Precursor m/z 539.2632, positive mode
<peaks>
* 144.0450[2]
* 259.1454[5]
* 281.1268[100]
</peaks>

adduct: [2M+Na]+
neutral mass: 258.1368
formula: C15H18N2O2
fragments: 281.1268 C15H18N2NaO2+
smiles: c12cccc(C(=O)N3CCCC3COC)c1[nH]cc2
instrument: Bruker timsTOF Pro 2
collision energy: stepped 20/40/60 eV
ccs: 227.2
